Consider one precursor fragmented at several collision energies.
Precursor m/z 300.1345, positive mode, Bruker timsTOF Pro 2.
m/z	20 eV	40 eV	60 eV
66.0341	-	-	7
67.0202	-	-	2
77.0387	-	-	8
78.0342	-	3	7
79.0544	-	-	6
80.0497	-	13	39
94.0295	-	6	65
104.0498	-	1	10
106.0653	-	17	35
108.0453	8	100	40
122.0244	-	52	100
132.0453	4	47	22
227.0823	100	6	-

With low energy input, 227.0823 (C13H11N2O2+) is the prominent product ion; with high energy input, 122.0244 (C6H4NO2+) is.
PRECURSOR_TYPE: [M+H]+. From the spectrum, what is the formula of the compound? C16H17N3O3. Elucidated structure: CC(=O)N(C)Cc1ccccc1NC(=O)c1cccnc1O.
